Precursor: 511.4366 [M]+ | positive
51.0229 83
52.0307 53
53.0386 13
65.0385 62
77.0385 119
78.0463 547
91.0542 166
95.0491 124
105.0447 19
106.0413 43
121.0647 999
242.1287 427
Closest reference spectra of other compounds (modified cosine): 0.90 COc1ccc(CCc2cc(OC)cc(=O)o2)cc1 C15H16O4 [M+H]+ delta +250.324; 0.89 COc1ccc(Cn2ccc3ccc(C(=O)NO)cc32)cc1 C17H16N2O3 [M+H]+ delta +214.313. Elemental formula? C32H55N4O+. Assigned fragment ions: 242.1287 C14H16N3O+, 121.0647 C8H9O+, 78.0463 C6H6+. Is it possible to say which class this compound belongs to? Phenol ethers / Anisoles. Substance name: thonzonium. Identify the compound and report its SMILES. CCCCCCCCCCCCCCCC[N+](C)(C)CCN(Cc1ccc(OC)cc1)c1ncccn1. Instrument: Orbitrap ID-X, MSn scans merged into one pseudo-MS2. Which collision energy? merged NCE 20/30/40/60.
